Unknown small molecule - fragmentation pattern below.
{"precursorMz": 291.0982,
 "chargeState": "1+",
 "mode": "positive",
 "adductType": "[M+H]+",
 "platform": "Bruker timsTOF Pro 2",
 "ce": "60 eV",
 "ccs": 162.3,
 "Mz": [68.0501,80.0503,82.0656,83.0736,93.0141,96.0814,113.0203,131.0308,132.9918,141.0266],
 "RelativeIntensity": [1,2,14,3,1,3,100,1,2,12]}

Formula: C12H16F2N2O2S
Smiles: CNCC1CCN(S(=O)(=O)c2cc(F)cc(F)c2)C1
